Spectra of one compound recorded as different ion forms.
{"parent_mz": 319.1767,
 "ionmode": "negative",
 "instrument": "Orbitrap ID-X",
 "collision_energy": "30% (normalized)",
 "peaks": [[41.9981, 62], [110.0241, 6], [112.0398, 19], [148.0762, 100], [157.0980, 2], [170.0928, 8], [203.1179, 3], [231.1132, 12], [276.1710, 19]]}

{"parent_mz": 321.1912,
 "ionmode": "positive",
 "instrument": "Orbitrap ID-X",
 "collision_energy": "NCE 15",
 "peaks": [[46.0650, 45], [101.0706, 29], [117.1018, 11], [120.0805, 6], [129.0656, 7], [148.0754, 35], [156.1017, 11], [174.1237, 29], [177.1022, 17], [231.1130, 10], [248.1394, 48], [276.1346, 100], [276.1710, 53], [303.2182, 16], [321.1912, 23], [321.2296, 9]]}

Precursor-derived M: 320.1840 from 319.1767 as [M-H]-, 320.1839 from 321.1912 as [M+H]+.
formula	C16H24N4O3
fragments	from the [M-H]- precursor, 276.1710 C15H22N3O2-; 231.1132 C13H15N2O2-; 148.0762 C9H10NO-; 112.0398 C5H6NO2-; 41.9981 CNO-
smiles	CC(NC(=O)CNC(C)(C(N)=O)c1ccccc1)C(=O)N(C)C
